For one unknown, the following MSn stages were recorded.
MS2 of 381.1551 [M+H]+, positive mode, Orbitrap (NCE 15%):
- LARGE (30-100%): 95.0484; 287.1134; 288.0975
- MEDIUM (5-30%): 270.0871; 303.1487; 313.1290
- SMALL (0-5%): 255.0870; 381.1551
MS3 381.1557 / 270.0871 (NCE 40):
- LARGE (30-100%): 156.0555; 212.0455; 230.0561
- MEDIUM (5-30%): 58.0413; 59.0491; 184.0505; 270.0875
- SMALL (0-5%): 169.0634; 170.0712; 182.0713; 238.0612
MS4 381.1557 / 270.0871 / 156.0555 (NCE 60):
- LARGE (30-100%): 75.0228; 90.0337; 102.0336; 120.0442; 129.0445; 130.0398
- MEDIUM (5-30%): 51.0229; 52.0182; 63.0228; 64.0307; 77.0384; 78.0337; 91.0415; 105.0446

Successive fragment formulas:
C20H21N4O4+, minus C6H9NO gives C14H12N3O3+, minus C5H6O3 gives C9H6N3+
FORMULA: C20H20N4O4
SMILES: C(=O)(NC(C)c1ccco1)c1cc2c(=O)n(CCOC)c3ccccc3n2n1
NAME: N-[1-(FURAN-2-YL)ETHYL]-5-(2-METHOXYETHYL)-4-OXO-4H,5H-PYRAZOLO[1,5-A]QUINOXALINE-2-CARBOXAMIDE
